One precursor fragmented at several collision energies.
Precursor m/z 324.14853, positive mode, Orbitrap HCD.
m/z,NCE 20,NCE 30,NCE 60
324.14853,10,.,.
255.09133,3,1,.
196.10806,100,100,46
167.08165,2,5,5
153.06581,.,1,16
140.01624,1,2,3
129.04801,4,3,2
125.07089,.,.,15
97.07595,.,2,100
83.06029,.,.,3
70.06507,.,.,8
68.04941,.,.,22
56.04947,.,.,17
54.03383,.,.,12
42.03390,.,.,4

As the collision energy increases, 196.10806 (C9H14N3O2+) gives way to 97.07595 (C5H9N2+) as the dominant ion.
Question: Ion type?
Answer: [M+H]+
Question: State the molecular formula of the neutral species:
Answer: C14H21N5O2S
Question: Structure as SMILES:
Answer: CCN1C(=O)C2CN(Cc3nc(C(C)C)ns3)CCN2C1=O
